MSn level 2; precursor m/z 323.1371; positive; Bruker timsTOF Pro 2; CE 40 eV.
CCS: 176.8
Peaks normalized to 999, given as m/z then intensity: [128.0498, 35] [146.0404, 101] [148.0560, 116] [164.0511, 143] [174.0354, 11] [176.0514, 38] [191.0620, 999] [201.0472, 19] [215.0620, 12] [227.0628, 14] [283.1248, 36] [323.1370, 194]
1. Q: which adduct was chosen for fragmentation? [M+H]+
2. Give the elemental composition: C17H17F3N2O
3. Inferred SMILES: O=C(NC1(C(F)F)CCCCC1)c1cnc2c(F)cccc2c1
4. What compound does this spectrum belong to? N-[1-(difluoromethyl)cyclohexyl]-8-fluoroquinoline-3-carboxamide
